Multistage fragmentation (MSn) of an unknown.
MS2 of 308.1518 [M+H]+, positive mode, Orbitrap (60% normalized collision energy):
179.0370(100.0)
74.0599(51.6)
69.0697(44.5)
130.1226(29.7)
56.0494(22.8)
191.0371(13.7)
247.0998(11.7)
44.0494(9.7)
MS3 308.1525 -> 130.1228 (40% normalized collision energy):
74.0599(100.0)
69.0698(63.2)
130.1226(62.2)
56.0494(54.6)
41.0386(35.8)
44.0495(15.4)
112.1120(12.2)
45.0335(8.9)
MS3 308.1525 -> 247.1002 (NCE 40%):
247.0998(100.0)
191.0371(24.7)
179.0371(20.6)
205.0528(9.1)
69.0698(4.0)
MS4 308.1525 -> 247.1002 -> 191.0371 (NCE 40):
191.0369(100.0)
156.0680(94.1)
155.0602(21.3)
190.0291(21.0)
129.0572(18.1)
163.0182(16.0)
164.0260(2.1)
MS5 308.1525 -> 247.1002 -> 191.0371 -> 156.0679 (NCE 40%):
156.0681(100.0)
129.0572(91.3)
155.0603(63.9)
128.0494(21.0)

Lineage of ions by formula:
C16H23ClN3O+ -(C9H7ClN2)-> C7H16NO+
C16H23ClN3O+ -(C2H7NO)-> C14H16ClN2+ -(C4H8)-> C10H8ClN2+ -(Cl)-> C10H8N2+
{"formula": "C16H22ClN3O", "smiles": "C(CNCCO)CC(C)Nc1ccnc2cc(Cl)ccc12", "name": "Cletoquine"}
